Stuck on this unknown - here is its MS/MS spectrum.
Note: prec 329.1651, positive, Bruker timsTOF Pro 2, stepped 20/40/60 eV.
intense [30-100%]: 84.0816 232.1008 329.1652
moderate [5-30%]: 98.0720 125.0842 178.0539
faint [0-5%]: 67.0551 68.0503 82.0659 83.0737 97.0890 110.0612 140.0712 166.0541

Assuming [M+H]+, what neutral mass results? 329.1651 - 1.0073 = 328.1578 Da.
Considering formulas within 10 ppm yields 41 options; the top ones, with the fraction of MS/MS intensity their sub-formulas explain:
C12H18F2N8O +2.0 ppm, 100%
C19H21FN2O2 -2.7 ppm, 100%
C14H24N4O3S +2.8 ppm, 100%
C10H23F2N6O2P -3.0 ppm, 100%
C15H25N2O4P +8.0 ppm, 100%
Fragment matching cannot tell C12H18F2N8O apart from C14H24N4O3S; the correct formula is C14H24N4O3S (+2.8 ppm, RDBE 5).
Can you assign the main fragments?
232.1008 C10H18NO3S+, loss of C4H7N3
178.0539 C6H12NO3S+, loss of C8H13N3
166.0541 C5H12NO3S+, loss of C9H13N3
98.0720 C4H8N3+, loss of C10H17NO3S
84.0816 C5H10N+, loss of C9H15N3O3S; tetrahydropyridinium (piperidine type)
83.0737 C5H9N+, loss of C9H16N3O3S
82.0659 C5H8N+, loss of C9H17N3O3S
67.0551 C5H7+, loss of C9H18N4O3S
Substructure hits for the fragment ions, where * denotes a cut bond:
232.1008 *C1CCCN(C(=O)CS(=O)(=O)CCC)C1
166.0541 *N(*)C(=O)CS(=O)(=O)CCC
98.0720 *n1nc(C)nc1C
84.0816 *C1CCCN(*)C1
Everything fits CCCS(=O)(=O)CC(=O)N1CCCC(n2nc(C)nc2C)C1, a C14H24N4O3S molecule.
